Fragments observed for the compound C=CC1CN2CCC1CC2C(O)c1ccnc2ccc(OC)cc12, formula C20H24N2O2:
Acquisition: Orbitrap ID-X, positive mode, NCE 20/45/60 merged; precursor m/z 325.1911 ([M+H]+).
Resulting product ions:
high (over 30%): 325.1914 [C20H25N2O2+]
mid (5 to 30%): 81.0698 [C6H9+] 79.0541 [C6H7+] 172.0761 [C11H10NO+] 184.0762 [C12H10NO+] 307.1812 [C20H23N2O+] 160.0760 [C10H10NO+]
low (up to 5%): 186.0919 [C12H12NO+] 253.1341 [C16H17N2O+] 198.0919 [C13H12NO+] 67.0541 [C5H7+] 173.0840 [C11H11NO+]
